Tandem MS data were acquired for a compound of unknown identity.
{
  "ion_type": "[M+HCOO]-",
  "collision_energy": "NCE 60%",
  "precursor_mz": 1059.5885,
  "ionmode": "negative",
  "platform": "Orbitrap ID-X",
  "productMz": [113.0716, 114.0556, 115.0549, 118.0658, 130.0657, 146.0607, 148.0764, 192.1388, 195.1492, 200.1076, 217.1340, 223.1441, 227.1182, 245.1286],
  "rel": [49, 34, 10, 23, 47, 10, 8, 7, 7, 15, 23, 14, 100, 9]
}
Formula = C58H78N8O8
Smiles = CNC(C)C(=O)NC(C(=O)N1CCCC1C(=O)NC1c2ccccc2CC1OCC#CC#CCOC1Cc2ccccc2C1NC(=O)C1CCCN1C(=O)C(NC(=O)C(C)NC)C1CCCCC1)C1CCCCC1
